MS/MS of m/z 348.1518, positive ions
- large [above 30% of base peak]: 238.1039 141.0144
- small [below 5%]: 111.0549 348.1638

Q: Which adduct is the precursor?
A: [M+H]+
Q: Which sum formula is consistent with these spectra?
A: C18H19F2N3O2
Q: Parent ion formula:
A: C18H20F2N3O2+
Q: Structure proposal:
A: Cc1ccc(OCC2CCN(C(=O)c3ccc(F)cc3F)CC2)nn1
Q: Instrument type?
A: Orbitrap ID-X
Q: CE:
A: NCE 20%
